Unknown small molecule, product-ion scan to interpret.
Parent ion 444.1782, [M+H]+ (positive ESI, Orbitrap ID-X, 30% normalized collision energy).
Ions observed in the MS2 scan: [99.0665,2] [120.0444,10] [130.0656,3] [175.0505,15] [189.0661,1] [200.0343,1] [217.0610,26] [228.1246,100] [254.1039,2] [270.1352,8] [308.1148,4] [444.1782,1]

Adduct [M+H]+ -> M = 444.1782 - 1.0073 = 443.1709 Da
My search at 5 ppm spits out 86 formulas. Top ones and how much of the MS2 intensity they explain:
C23H21N7O3 +0.8 ppm, 100%
C18H24F3N7OS -1.3 ppm, 100%
C20H22FN7O4 -1.8 ppm, 100%
Result: C23H21N7O3 (+0.8 ppm, RDBE 17). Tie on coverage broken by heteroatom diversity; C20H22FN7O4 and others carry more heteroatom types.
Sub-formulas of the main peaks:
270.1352 C14H16N5O+, loss of C9H6N2O2
228.1246 C12H14N5+, loss of C11H8N2O3
217.0610 C11H9N2O3+, loss of C12H13N5
175.0505 C9H7N2O2+, loss of C14H15N5O
120.0444 C7H6NO+, loss of C16H16N6O2
Rough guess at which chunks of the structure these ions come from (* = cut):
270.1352 *CC(=O)Nc1n[nH]c(CCc2c[nH]c3ccccc23)n1
228.1246 *Nc1n[nH]c(CCc2c[nH]c3ccccc23)n1
217.0610 *C(=O)CC1NC(=O)c2ccccc2NC1=O
175.0505 *C1NC(=O)c2ccccc2NC1=O
Identified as O=C(CC1NC(=O)c2ccccc2NC1=O)Nc1n[nH]c(CCc2c[nH]c3ccccc23)n1 (molecular formula C23H21N7O3).
